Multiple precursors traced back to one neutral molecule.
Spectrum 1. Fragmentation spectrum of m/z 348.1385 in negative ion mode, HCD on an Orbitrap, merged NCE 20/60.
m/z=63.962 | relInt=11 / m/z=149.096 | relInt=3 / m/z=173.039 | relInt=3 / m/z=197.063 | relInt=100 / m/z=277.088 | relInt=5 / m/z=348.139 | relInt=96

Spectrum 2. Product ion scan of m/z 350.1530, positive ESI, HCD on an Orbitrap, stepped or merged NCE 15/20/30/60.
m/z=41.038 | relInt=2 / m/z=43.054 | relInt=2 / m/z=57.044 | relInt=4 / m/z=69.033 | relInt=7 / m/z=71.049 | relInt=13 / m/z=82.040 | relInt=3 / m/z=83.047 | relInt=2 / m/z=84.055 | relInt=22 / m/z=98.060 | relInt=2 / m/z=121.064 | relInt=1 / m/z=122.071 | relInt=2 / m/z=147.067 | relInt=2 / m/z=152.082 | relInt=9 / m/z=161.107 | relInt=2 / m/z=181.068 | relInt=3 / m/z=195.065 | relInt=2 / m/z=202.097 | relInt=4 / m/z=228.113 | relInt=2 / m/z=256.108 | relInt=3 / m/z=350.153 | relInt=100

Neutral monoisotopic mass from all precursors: 349.1458 from 348.1385 as [M-H]-, 349.1457 from 350.1530 as [M+H]+.
{"formula": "C17H23N3O3S", "fragments": "from the [M+H]+ precursor, 152.082 C7H10N3O+; 84.055 C3H6N3+; 82.040 C3H4N3+; 71.049 C4H7O+; 69.033 C4H5O+", "smiles": "CC(C)(C)c1ccc(S(=O)(=O)Nc2cnn(C3CCOC3)c2)cc1"}
